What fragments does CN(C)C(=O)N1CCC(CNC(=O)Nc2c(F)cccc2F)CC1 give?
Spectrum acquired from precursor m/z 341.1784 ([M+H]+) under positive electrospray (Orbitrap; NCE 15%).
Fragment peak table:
strong (>30%): 212.139
medium (5-30%): 341.180 296.120 167.081
weak (<5%): 72.044
